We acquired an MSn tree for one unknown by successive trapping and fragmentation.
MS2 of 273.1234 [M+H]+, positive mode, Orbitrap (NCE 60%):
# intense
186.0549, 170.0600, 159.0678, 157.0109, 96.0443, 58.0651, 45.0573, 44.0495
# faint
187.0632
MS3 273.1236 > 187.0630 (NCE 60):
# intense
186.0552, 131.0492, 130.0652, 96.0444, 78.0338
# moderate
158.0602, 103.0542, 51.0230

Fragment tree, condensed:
C15H17N2O3+ -(C4H8NO)-> C11H9NO2+
FORMULA	C15H16N2O3
SMILES	CN(C)C(=O)COc1ccc(Oc2ccccn2)cc1
